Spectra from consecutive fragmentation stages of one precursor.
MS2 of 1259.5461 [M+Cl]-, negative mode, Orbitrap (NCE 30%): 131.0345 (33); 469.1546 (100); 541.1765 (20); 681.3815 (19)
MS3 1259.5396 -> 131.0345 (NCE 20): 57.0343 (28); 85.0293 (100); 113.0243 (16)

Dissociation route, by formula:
C57H92ClO28- -(C52H85ClO24)-> C5H7O4-
1. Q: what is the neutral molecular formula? C57H92O28
2. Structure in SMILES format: CC1OC(OC2C(OC(=O)C34CCC(C)(C)CC3C3=CCC5C6(C)CC(O)C(OC7OC(CO)C(O)C(O)C7O)C(CO)(CO)C6CCC5(C)C3(C)CC4O)OCC(O)C2O)C(O)C(O)C1OC1OCC(O)C(OC2OCC(O)(CO)C2O)C1O
3. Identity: Platycodin D
